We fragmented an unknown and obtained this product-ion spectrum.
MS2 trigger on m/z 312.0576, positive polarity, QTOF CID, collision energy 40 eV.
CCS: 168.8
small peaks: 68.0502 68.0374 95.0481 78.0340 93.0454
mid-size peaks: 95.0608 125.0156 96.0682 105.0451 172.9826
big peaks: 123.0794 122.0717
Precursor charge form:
[M+H]+
Neutral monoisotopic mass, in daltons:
311.0495
Write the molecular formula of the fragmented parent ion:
C13H15ClN3O2S+
Which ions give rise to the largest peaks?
172.9826 C7H6ClOS+, 125.0156 C7H6Cl+, 122.0717 C6H8N3+, 105.0451 C6H5N2+, 96.0682 C5H8N2+, 95.0608 C5H7N2+, 78.0340 C5H4N+, 68.0374 C3H4N2+
What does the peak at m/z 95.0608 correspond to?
C5H7N2+
From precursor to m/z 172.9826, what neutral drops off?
C6H9N3O
Indicative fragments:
125.0156 = chlorobenzyl
Elemental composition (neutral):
C13H14ClN3O2S
What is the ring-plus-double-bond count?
8
Functional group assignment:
aniline nitrogen; sulfonamide; benzene ring; pyrazole; aryl chloride
Report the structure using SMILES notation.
Cc1cccc(S(=O)(=O)N2CCCc3n[nH]cc32)c1Cl
